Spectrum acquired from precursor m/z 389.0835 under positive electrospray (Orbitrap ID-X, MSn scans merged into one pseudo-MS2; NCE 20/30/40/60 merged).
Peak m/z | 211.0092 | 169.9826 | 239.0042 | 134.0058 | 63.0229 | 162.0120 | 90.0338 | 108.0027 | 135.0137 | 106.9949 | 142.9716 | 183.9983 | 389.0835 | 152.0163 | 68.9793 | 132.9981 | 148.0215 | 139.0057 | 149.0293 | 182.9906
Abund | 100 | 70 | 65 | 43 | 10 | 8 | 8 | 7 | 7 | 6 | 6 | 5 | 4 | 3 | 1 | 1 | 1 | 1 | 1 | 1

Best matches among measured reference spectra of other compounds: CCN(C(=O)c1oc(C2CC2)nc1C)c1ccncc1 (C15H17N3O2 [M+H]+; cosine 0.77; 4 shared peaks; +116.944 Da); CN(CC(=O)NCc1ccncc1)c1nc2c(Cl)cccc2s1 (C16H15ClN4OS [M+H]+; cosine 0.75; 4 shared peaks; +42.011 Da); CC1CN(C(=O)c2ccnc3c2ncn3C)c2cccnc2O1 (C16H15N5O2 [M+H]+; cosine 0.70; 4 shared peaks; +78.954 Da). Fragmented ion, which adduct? [M+H]+. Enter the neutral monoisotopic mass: 388.0761. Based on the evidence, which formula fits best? C18H17ClN4O2S. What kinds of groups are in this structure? amide; benzene ring; thiazole; aryl chloride. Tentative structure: CC(=O)Nc1ccc(NC(=O)CN(C)c2nc3c(Cl)cccc3s2)cc1.
